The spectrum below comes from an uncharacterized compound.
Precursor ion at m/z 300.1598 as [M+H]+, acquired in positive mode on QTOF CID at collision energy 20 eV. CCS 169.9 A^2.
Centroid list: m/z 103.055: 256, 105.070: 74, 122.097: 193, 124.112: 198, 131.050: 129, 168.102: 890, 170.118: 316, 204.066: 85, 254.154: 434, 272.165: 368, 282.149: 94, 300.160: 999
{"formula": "C18H21NO3", "smiles": "O=C(O)C1CC2CCCCC2N1C(=O)C1Cc2ccccc21", "name": "1-{bicyclo[4.2.0]octa-1,3,5-triene-7-carbonyl}-octahydro-1H-indole-2-carboxylic acid"}
